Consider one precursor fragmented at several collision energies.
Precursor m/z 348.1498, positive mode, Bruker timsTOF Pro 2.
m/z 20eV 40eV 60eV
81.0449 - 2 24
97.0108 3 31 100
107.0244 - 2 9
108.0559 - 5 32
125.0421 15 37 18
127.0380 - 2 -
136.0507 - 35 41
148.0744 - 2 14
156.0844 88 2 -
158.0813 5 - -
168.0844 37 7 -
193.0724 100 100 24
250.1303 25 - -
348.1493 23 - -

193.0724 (C8H9N4O2+) is most intense at low collision energy but is overtaken by 97.0108 (C5H5S+) at high collision energy.
1. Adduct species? [M+H]+
2. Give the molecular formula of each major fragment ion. 250.1303 C11H16N5O2+, 193.0724 C8H9N4O2+, 168.0844 C9H14NS+, 156.0844 C8H14NS+, 125.0421 C7H9S+, 97.0108 C5H5S+
3. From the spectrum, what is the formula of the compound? C16H21N5O2S
4. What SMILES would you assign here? CC(Cc1ccsc1)N(C)Cc1nc2c(=O)n(C)c(=O)n(C)c2[nH]1
